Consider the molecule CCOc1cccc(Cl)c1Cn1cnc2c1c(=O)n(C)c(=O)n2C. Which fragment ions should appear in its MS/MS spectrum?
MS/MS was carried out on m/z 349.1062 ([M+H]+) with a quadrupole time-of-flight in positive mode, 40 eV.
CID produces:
105.070	61
125.016	80
133.065	28
134.073	40
141.011	58
141.047	31
169.042	100
CCS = 178.0
